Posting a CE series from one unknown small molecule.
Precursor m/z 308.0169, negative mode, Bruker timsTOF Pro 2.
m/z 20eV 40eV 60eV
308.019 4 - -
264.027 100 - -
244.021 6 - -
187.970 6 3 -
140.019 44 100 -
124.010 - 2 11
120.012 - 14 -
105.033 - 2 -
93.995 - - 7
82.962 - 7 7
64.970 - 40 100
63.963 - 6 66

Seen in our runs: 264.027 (C10H12ClFNO2S-) tops the low-energy scan, 64.970 (HO2S-) tops the high-energy scan.
ADDUCT: [M-H]-
FRAGMENTS: 264.027 C10H12ClFNO2S-, 140.019 C3H7FNO2S-, 120.012 C3H6NO2S-, 64.970 HO2S-, 63.963 O2S-
FORMULA: C11H13ClFNO4S
SMILES: c1c(S(=O)(=O)N(C)CCF)cc(C(=O)O)c(C)c1Cl
NAME: 3-chloro-5-[(2-fluoroethyl)(methyl)sulfamoyl]-2-methylbenzoic acid
